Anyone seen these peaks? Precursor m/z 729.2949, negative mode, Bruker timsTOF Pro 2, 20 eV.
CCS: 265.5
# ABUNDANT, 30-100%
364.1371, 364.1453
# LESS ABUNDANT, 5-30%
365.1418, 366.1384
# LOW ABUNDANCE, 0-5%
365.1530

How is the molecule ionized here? [2M-H]-. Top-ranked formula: C18H24ClN3O3.
